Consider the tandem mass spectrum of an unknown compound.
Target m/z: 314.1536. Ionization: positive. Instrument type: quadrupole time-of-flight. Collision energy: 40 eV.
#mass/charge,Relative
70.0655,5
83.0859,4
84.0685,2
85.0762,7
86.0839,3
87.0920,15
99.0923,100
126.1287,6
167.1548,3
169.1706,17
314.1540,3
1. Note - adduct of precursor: [M+H]+
2. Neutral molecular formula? C14H23N3O3S
3. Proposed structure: O=S(=O)(Cc1ccon1)N1CCN(CC2CCCC2)CC1
